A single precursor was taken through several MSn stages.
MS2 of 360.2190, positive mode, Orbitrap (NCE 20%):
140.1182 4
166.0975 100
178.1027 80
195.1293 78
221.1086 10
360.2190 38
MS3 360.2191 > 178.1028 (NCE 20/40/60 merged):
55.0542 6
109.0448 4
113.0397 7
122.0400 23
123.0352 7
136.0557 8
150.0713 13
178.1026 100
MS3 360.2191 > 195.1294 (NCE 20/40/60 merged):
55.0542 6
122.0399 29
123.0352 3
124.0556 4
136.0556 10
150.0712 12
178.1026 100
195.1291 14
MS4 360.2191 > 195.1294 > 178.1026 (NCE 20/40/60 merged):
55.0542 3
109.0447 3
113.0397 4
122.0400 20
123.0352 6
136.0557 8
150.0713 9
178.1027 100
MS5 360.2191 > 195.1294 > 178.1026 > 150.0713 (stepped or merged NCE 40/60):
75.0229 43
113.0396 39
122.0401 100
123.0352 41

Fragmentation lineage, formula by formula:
C19H27FN5O+ -(C8H14N4O)-> C11H13FN+
C19H27FN5O+ -(C8H11N3O)-> C11H16FN2+ -(H3N)-> C11H13FN+ -(C2H4)-> C9H9FN+
adduct	[M+H]+
formula	C19H26FN5O
smiles	CCn1nc(C)c(NC(=O)NC2CCCN(c3ccccc3F)C2)c1C
